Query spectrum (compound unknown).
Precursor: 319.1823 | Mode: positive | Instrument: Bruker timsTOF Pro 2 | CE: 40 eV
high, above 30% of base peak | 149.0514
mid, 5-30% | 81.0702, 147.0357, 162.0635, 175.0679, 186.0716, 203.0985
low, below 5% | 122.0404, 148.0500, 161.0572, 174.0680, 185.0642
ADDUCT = [M+H]+
NEUTRAL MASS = 318.1744
FORMULA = C18H23FN2O2
RDBE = 8
GROUPS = aniline nitrogen, nitrile, benzene ring, piperidine, aryl fluoride
SMILES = N#Cc1cc(F)ccc1N1CCC(OCC2CCCCO2)CC1
